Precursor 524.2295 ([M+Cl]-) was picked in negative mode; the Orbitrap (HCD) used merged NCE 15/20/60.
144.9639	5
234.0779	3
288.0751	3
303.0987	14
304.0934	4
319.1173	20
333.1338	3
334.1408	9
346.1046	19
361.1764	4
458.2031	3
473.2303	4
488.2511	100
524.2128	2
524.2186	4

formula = C25H31N9O2
neutral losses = ClH (hydrogen chloride) to 488.2511
smiles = CC(C(=O)Nc1cccc2c(-c3ccnc(Nc4cn(C)nc4OC)n3)c[nH]c12)N1CCN(C)CC1
name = golidocitinib
